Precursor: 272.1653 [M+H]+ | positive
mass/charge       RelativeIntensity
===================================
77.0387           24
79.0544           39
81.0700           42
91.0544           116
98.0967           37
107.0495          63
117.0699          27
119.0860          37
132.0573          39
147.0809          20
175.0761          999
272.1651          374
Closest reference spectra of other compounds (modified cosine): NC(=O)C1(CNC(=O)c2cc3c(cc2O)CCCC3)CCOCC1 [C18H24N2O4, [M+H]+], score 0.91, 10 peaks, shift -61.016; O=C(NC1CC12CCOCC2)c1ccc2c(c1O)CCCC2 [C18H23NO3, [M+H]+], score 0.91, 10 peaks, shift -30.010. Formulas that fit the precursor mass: C10H21N7S (+0.4 ppm), C17H21NO2 (+2.9 ppm), C12H21F4NO (+7.7 ppm); 13 CHNOPSFCl formulas within 10 ppm. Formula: C17H21NO2. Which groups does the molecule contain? amide, phenol, benzene ring. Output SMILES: O=C(NCC1C2CCC21)c1cc2c(cc1O)CCCC2. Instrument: Bruker timsTOF Pro 2. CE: 20/40/60 eV combined. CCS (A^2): 166.7.
